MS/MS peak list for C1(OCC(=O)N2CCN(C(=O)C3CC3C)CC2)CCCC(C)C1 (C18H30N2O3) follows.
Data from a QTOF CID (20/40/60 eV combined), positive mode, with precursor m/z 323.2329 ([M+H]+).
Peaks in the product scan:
Large [over 30%]: 83.050 [C5H7O+], 145.098 [C6H13N2O2+], 227.140 [C11H19N2O3+] | Medium [5 to 30%]: 87.092 [C4H11N2+], 97.102 [C7H13+] | Small [up to 5%]: 102.055 [C4H8NO2+], 141.055, 323.234 [C18H31N2O3+]
CCS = 189.5
